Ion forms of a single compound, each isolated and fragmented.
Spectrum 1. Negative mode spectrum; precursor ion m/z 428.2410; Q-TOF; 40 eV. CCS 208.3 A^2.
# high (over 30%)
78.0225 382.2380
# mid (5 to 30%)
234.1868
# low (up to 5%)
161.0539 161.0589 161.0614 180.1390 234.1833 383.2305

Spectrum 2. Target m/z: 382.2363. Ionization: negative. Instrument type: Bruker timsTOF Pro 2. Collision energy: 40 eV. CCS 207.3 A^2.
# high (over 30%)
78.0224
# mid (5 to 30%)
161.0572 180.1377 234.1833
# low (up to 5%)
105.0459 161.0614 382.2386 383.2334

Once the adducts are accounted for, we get 383.2428 from 428.2410 as [M+HCOO]-, 383.2436 from 382.2363 as [M-H]-.
Assigned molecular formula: C20H29N7O
Major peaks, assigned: from the [M-H]- precursor, 180.1377 C11H18NO-, 161.0572 C6H5N6-
Connectivity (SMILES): CC1(C(=O)NC2CC3(C2)CC(Nc2ccc4nnnn4n2)C3)CCCCCC1
Title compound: 1-methyl-N-[6-({[1,2,3,4]tetrazolo[1,5-b]pyridazin-6-yl}amino)spiro[3.3]heptan-2-yl]cycloheptane-1-carboxamide
